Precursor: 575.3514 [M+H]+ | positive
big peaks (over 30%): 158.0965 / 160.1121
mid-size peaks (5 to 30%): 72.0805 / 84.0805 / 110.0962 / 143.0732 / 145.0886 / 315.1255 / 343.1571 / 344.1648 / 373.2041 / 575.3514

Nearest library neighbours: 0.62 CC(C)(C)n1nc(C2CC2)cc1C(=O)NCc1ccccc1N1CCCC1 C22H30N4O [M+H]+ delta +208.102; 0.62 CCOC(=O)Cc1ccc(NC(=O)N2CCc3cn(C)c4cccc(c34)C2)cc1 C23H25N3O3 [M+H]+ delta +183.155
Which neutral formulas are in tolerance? C35H55ClS2 (+1.3 ppm), C27H51ClN6O3S (+1.6 ppm), C34H52Cl2N2O (-2.7 ppm), C28H49F2N4O4P (-3.2 ppm), C36H42N6O (+3.7 ppm); 116 CHNOPSFCl formulas within 5 ppm
Neutral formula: C36H42N6O
Peak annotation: 373.2041 C23H25N4O+, 344.1648 C21H20N4O+, 343.1571 C21H19N4O+, 160.1121 C11H14N+, 158.0965 C11H12N+, 110.0962 C7H12N+, 84.0805 C5H10N+, 72.0805 C4H10N+
Class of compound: Biphenyls and derivatives
Write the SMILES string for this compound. Cc1cn(CCN2CCN(c3ccccc3-c3cc(C#N)cc(C(=O)NCCCN4CCCC4)c3)CC2)c2ccccc12
MS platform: Orbitrap ID-X
Energy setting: NCE 20/45/60 merged
